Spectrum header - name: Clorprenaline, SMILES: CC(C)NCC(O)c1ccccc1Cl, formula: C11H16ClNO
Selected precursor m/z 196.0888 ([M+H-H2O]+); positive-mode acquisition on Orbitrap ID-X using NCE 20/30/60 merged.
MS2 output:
idx | Product m/z | rel. int. | Ion
:-: | :-: | :-: | :-:
1 | 86.0034 | 15 | 
2 | 91.0541 | 25 | C7H7+
3 | 117.0572 | 5 | C8H7N+
4 | 118.0650 | 37 | C8H8N+
5 | 119.0728 | 49 | C8H9N+
6 | 154.0417 | 100 | C8H9ClN+
7 | 196.0887 | 62 | C11H15ClN+
